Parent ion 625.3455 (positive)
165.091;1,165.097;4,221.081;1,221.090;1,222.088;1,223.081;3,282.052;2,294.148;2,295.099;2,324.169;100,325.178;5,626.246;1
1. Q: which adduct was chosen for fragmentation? [2M+Na]+
2. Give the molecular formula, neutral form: C17H23N3O2
3. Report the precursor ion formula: C34H46N6NaO4+
4. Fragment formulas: 324.169 C17H23N3NaO2+
5. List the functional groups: amide, urea, benzene ring, piperidine
6. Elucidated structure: CC(=O)NC1CCN(C(=O)NC2CC2c2ccccc2)CC1
7. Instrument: Bruker timsTOF Pro 2
8. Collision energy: 20/40/60 eV combined
9. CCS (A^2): 234.5
